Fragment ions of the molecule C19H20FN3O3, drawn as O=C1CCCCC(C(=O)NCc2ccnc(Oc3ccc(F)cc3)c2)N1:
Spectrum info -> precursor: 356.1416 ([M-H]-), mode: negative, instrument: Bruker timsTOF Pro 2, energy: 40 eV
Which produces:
BIG PEAKS (over 30%)	111.026 [C6H4FO-], 188.052 [C11H7FNO-], 356.143 [C19H19FN3O3-]
MID-SIZE PEAKS (5 to 30%)	110.062 [C6H8NO-], 112.077 [C6H10NO-], 202.067 [C12H9FNO-], 217.079 [C12H10FN2O-], 243.057
